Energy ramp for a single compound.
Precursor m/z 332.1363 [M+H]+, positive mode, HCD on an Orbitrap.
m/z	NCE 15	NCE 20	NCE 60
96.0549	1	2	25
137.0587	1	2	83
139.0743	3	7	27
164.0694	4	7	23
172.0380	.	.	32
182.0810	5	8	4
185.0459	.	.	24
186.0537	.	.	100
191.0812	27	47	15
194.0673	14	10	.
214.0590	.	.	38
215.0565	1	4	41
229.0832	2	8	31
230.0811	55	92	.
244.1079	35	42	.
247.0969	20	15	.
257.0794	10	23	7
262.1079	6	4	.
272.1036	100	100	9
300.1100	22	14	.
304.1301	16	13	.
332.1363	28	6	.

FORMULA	C15H17N5O4
SMILES	C(=O)(OC)C1=C(C)Nc2nnnn2C1c1ccc(OC)cc1OC
